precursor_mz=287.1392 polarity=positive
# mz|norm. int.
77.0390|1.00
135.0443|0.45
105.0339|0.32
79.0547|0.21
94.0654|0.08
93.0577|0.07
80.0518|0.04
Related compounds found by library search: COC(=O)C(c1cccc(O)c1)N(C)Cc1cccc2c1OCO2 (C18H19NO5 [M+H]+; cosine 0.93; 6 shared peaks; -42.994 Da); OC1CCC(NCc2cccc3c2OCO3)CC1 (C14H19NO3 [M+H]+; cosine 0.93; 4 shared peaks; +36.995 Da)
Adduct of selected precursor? [M+H]+
MONOISOTOPIC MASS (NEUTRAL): 286.1317
Candidate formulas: C16H18N2O3 (+0.6 ppm), C14H20F2N2S (+1.4 ppm), C9H24ClN4O2P (-2.2 ppm), C14H15FN6 (-8.0 ppm), C16H18F4 (-8.9 ppm); 31 CHNOPSFCl formulas within 10 ppm
Chemical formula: C16H18N2O3
Candidate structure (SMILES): OCCN(Cc1cccnc1)Cc1cccc2c1OCO2
Which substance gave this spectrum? 2-{[(1,3-dioxaindan-4-yl)methyl][(pyridin-3-yl)methyl]amino}ethan-1-ol
Instrument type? Bruker timsTOF Pro 2
CE: 60 eV
CCS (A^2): 163.6
